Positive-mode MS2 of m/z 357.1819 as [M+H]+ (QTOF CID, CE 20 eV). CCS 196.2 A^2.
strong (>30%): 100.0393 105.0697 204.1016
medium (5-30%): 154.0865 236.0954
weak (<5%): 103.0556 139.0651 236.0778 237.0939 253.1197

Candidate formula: C20H24N2O4
Suggested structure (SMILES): O(C)c1ccc(OC)cc1NC(=O)CCC(=O)NC(C)c1ccccc1
Molecule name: N-(2,5-dimethoxyphenyl)-N'-(1-phenylethyl)butanediamide
